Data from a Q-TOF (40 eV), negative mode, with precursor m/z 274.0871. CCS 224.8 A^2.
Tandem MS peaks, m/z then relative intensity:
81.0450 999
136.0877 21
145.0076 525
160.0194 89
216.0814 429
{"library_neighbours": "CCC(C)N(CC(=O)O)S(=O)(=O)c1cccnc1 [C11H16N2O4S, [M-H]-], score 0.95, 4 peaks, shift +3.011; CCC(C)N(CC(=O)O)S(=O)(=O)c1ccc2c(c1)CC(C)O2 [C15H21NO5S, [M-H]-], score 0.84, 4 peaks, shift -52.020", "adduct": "[M-H]-", "neutral_mass": "275.0940", "formula": "C10H17N3O4S", "smiles": "CCC(C)N(CC(=O)O)S(=O)(=O)c1ccnn1C"}
